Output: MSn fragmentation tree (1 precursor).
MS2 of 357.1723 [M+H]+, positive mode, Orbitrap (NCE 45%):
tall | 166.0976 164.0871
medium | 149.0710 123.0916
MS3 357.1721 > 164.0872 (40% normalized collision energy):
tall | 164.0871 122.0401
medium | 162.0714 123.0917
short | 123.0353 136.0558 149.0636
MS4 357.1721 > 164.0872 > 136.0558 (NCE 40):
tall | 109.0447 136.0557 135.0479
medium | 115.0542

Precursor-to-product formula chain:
C19H22FN4O2+ -(C9H11N3O2)-> C10H11FN+ -(C2H4)-> C8H7FN+
Assigned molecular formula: C19H21FN4O2. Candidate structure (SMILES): O=C(NC1CCCN(c2ccccc2F)C1=O)c1cnc2n1CCCC2.
